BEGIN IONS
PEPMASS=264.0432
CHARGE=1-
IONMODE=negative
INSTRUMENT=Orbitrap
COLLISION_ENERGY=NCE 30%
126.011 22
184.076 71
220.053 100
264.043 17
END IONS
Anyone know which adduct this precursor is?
[M-H]-
What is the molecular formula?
C13H12ClNO3
Proposed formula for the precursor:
C13H11ClNO3-
Which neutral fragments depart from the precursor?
CO2 (carbon dioxide) to 220.053
Structure, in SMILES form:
O=C(O)c1cc(Cl)cc(NC(=O)C2CC=CC2)c1
